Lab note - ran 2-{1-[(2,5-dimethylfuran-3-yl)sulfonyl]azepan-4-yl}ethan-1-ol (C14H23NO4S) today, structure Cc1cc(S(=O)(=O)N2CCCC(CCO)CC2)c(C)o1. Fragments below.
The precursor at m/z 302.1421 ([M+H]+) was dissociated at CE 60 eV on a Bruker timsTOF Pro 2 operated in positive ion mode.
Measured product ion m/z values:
DOMINANT [30-100%] | 112.1130 96.0818 111.0448 98.0971 110.0971 83.0860 82.0659
INTERMEDIATE [5-30%] | 124.1137 84.0815 70.0663 79.0551 81.0699 94.0656 126.1284 91.0544 77.0386 95.0862 108.0816 128.1078 83.0734
